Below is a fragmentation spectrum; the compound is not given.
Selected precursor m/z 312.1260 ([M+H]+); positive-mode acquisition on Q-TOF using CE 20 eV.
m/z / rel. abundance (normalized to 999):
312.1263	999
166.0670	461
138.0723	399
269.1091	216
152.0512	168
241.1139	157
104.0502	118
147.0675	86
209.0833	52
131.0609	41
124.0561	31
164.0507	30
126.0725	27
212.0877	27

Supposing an [M+H]+ ion, M works out to 312.1260 - 1.0073 = 311.1187 Da.
Elemental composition C16H14FN5O (+1.6 ppm, RDBE 12), picked from 36 formulas within 10 ppm.
The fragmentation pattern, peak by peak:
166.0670 C9H9FNO+, loss of C7H6N4
152.0512 C8H7FNO+, loss of C8H8N4
138.0723 C8H9FN+, loss of C8H6N4O
124.0561 C7H7FN+, loss of C9H8N4O
Likely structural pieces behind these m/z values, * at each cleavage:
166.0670 *CC(=O)Nc1cc(F)ccc1C
152.0512 *C(=O)Nc1cc(F)ccc1C
124.0561 *Nc1cc(F)ccc1C
Everything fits Cc1ccc(F)cc1NC(=O)Cn1nnc(-c2ccccc2)n1, a C16H14FN5O molecule.
